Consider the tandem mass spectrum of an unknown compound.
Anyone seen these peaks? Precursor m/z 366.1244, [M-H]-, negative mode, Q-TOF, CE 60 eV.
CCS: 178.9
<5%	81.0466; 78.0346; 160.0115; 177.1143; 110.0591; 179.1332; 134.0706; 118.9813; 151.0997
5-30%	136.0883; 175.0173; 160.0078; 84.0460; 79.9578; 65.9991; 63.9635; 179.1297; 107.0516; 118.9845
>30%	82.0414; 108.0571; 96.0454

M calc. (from [M-H]-): 366.1244 + 1.0073 = 367.1317 Da
10 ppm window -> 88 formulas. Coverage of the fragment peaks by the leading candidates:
C15H21N5O4S +0.7 ppm, 100%
C12H22FN5O5S -2.4 ppm, 100%
C13H26N3O5PS -3.8 ppm, 100%
C14H26ClN3O4S -4.3 ppm, 99%
Rather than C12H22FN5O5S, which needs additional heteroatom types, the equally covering C15H21N5O4S is selected (+0.7 ppm, RDBE 8).
Peak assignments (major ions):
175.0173 C5H7N2O3S-, loss of C10H13N3O
160.0078 C5H6NO3S-, loss of C10H14N4O
136.0883 C7H10N3-, loss of C8H10N2O4S
108.0571 C5H6N3-, loss of C10H14N2O4S
96.0454 C5H6NO-, loss of C10H14N4O3S
84.0460 C4H6NO-, loss of C11H14N4O3S
82.0414 C3H4N3-, loss of C12H16N2O4S
79.9578 O3S-, loss of C15H20N5O
63.9635 O2S-, loss of C15H20N5O2
Here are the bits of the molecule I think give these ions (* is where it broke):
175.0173 *NS(=O)(=O)c1c(C)noc1C
160.0078 *S(=O)(=O)c1c(C)noc1C
136.0883 *CCN(*)c1ccnn1CC
108.0571 *N(*)c1ccnn1CC
Assigned: N-[1-(1-ethyl-1H-pyrazol-5-yl)-2-oxopiperidin-3-yl]-3,5-dimethyl-1,2-oxazole-4-sulfonamide / C15H21N5O4S / CCn1nccc1N1CCCC(NS(=O)(=O)c2c(C)noc2C)C1=O
Isomers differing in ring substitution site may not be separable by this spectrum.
